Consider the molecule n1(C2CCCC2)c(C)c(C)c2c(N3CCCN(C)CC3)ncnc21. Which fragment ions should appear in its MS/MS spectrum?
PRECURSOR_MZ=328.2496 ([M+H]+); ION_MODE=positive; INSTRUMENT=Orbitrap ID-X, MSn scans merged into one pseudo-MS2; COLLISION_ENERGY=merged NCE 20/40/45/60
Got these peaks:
strong (>30%): 146.0711 175.0978 203.1290 271.1917
medium (5-30%): 65.0385 78.0337 92.0494 119.0603 134.0711 162.0900 162.1025 328.2493
